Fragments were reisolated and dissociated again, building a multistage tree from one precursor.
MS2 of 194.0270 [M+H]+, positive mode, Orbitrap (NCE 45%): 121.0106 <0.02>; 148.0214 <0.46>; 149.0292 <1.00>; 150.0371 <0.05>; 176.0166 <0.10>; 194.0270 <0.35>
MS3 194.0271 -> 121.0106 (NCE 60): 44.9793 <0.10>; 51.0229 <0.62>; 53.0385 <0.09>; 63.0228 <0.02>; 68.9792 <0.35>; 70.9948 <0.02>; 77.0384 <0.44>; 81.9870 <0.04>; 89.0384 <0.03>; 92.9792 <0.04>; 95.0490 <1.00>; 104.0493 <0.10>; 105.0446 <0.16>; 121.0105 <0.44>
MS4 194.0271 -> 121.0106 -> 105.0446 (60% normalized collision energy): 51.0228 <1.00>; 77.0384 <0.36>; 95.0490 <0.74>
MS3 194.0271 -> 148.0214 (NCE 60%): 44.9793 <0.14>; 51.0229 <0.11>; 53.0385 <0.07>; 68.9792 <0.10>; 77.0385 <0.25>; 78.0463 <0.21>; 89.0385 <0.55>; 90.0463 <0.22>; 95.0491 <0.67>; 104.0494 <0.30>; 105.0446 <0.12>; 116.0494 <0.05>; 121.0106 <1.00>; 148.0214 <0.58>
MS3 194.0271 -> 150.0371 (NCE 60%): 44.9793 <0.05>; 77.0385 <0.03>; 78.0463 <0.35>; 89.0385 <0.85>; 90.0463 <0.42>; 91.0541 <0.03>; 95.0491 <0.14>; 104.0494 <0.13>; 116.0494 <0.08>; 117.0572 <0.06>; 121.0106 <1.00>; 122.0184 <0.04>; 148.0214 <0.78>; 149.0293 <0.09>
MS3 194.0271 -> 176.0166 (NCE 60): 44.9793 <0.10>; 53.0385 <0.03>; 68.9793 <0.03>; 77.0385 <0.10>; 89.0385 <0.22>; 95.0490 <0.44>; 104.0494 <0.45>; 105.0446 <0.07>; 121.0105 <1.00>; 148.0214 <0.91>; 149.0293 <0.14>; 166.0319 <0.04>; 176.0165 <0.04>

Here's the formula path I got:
C9H8NO2S+ -(CH2O2)-> C8H6NS+
C9H8NO2S+ -(CO2)-> C8H8NS+
C9H8NO2S+ -(H2O)-> C9H6NOS+
Elemental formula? C9H7NO2S
Give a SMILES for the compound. O=C(O)Cc1ccc2ncsc2c1
